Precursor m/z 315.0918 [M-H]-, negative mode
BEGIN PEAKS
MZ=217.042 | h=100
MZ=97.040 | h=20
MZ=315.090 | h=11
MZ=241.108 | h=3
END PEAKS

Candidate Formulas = C15H16N4O2S (-1.0 ppm), C10H16F4N4OS (+3.1 ppm), C16H17N2O3P (+4.4 ppm); 28 CHNOPSFCl formulas within 5 ppm
Formula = C15H16N4O2S
Smiles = c12cc(C)c(C)cc1nc(SCC(=O)Nc1cc(C)on1)[nH]2
Instrument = Orbitrap ID-X
Collision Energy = NCE 15
